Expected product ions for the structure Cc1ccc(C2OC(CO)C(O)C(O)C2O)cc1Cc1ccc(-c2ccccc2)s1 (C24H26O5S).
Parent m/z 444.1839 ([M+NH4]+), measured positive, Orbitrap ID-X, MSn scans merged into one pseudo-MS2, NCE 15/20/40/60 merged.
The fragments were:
intermediate, 5–30 % at m/z 44.9793 55.0178 [C3H3O+] 91.0541 [C7H7+] 105.0697 [C8H9+] 128.0619 [C10H8+] 129.0698 [C10H9+] 131.0854 [C10H11+] 159.0804 [C11H11O+] 171.0804 [C12H11O+] 231.1015 [C14H15O3+] 331.1150 [C22H19OS+] 391.1375 [C24H23O3S+] 409.1467 [C24H25O4S+] 444.1840.
dominant, > 30 % at m/z 119.0853 [C9H11+] 147.0802 [C10H11O+] 173.0419 [C11H9S+] 249.1120 [C14H17O4+] 267.1226 [C14H19O5+] 307.1153 [C20H19OS+].
